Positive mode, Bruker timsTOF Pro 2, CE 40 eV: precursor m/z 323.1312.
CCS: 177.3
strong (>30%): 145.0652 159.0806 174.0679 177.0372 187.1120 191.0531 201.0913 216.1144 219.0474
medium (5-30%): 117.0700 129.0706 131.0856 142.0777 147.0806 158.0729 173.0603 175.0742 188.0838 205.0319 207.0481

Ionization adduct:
[M+H]+
Assign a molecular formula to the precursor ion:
C17H23O4S+
For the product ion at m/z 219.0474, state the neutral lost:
C5H12O2
Suggest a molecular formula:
C17H22O4S
Q: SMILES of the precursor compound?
Cc1cc2oc(=O)cc(CSCC(O)CO)c2cc1C(C)C
